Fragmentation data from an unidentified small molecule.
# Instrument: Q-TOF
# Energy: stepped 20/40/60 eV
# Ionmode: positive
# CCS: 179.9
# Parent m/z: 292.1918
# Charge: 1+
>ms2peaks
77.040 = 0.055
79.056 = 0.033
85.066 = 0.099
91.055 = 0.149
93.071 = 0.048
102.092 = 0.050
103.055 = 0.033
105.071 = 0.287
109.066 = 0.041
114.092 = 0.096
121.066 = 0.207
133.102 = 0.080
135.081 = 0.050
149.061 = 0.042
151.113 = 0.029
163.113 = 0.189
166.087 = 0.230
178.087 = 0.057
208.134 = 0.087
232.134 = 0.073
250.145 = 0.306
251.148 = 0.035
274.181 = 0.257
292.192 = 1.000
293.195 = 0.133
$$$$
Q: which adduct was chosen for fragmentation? [M+H]+. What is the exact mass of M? 291.1834. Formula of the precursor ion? C17H26NO3+. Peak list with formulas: 274.181 C17H24NO2+; 250.145 C14H20NO3+; 166.087 C9H12NO2+; 163.113 C11H15O+; 121.066 C8H9O+; 105.071 C8H9+; 91.055 C7H7+; 85.066 C5H9O+. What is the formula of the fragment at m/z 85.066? C5H9O+. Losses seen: H2O (water) to 274.181; C3H6 (propene) to 250.145. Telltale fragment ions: 91.055 = benzyl/tropylium. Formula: C17H25NO3. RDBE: 6. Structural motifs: amide; benzene ring. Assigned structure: Cc1cc(OCC(=O)NCC2CCCO2)ccc1C(C)C.
